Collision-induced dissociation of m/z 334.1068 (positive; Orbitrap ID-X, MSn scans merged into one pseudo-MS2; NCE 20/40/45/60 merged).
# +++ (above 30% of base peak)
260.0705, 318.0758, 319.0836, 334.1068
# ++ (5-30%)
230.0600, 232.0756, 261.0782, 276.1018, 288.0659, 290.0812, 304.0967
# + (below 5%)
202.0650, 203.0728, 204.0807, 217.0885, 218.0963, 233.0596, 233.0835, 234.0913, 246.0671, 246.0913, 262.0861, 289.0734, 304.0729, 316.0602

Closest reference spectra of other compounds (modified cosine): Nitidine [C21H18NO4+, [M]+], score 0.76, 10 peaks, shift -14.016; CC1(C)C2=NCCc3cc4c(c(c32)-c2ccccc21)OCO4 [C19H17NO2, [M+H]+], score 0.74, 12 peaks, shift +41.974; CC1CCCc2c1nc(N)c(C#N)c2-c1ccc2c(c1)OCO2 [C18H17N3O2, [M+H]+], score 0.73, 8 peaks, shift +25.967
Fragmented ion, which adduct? [M+H]+
Neutral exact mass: 333.1001
Molecular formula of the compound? C20H15NO4
Which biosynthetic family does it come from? Alkaloids > Tyrosine alkaloids
Compound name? Dihydrosanguinarine
What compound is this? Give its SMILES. CN1Cc2c(ccc3c2OCO3)-c2ccc3cc4c(cc3c21)OCO4
